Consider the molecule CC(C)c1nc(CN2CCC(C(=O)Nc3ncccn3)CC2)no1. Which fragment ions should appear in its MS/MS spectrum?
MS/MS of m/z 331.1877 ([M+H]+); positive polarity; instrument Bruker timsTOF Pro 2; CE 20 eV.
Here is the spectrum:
124.075 5 C7H10NO+
163.122 2
207.159 6 C11H19N4+
219.125 100 C11H15N4O+
220.118 3
236.140 69 C12H18N3O2+
331.188 38 C16H23N6O2+
Ion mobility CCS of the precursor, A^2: 182.3
